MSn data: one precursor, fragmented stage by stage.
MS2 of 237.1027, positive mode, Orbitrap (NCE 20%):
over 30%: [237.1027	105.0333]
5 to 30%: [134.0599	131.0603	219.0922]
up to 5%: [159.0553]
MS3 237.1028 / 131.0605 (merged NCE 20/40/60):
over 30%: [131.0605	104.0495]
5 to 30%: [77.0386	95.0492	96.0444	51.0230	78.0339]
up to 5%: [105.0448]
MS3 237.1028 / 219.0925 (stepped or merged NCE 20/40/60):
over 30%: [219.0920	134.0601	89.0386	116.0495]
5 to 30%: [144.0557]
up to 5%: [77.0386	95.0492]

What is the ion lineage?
C15H13N2O+, minus C7H6O gives C8H7N2+
C15H13N2O+, minus H2O gives C15H11N2+
How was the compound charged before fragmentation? [M+H]+
Give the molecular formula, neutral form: C15H12N2O
State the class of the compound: Indoles
Write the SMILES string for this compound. c1(C(=O)Nc2ccc3[nH]ccc3c2)ccccc1
Exam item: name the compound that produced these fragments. N-(1H-indol-5-yl)benzamide
